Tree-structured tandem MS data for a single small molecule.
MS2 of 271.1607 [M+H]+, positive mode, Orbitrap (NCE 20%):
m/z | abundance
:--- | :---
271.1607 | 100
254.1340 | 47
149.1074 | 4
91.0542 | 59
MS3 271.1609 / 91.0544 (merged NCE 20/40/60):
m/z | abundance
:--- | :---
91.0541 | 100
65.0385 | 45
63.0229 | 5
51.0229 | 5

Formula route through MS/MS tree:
C17H20FN2+, minus C10H13FN2 gives C7H7+
Q: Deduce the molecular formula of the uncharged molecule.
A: C17H19FN2
Q: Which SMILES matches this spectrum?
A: NC1CN(Cc2ccccc2)CC1c1ccc(F)cc1
